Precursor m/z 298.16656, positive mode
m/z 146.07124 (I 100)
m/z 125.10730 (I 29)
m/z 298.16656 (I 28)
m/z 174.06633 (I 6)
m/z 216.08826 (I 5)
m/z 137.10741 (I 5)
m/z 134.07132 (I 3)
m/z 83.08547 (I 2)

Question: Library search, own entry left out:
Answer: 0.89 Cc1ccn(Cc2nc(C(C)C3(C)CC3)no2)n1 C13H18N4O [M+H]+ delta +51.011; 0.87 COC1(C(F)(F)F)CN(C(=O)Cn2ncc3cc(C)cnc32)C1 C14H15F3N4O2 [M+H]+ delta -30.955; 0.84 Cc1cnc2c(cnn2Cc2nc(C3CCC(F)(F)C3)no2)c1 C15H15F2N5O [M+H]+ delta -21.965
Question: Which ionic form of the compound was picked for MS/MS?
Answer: [M+H]+
Question: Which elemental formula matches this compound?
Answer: C16H19N5O
Question: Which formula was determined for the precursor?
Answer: C16H20N5O+
Question: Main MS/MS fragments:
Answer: 216.08826 C10H10N5O+, 146.07124 C8H8N3+, 137.10741 C8H13N2+, 125.10730 C7H13N2+
Question: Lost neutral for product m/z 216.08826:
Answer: C6H10
Question: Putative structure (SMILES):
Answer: Cc1cnc2c(cnn2Cc2nc(C3CCCCC3)no2)c1
Question: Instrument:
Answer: Orbitrap ID-X
Question: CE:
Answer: 20% (normalized)
